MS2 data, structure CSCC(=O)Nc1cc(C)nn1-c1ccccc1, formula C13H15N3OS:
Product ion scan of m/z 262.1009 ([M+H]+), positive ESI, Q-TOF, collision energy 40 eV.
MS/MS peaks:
- large (30-100%): 106.066, 133.077, 174.103 [C10H12N3+]
- medium (5-30%): 79.054 [C6H7+], 92.050, 93.058, 97.064, 116.050, 117.057, 118.066, 124.051 [C5H6N3O+], 130.066, 132.069, 134.074, 145.077 [C9H9N2+], 157.076 [C10H9N2+], 159.093 [C10H11N2+], 186.103 [C11H12N3+]
- small (0-5%): 104.050, 147.092
Collision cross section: 158.0
